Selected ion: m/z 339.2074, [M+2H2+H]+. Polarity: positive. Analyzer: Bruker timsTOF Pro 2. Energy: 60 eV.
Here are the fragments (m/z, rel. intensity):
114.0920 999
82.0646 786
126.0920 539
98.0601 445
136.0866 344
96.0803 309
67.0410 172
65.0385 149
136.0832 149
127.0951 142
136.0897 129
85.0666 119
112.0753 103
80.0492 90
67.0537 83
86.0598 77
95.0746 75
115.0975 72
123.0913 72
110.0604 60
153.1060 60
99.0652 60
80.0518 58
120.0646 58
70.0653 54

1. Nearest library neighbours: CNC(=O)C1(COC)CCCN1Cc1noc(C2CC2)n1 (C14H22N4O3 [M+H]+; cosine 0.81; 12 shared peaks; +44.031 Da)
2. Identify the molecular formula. C18H23FN2O3
3. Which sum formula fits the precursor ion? C18H28FN2O3+
4. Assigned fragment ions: 126.0920 C7H12NO+, 114.0920 C6H12NO+, 112.0753 C6H10NO+, 98.0601 C5H8NO+, 96.0803 C6H10N+, 82.0646 C5H8N+, 67.0410 C4H5N+, 65.0385 C5H5+
5. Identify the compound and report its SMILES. CN(CCc1ccc(F)cc1)C(=O)C1CCC(C(=O)O)N1C1CC1
6. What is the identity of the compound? 1-cyclopropyl-5-{[2-(4-fluorophenyl)ethyl](methyl)carbamoyl}pyrrolidine-2-carboxylic acid
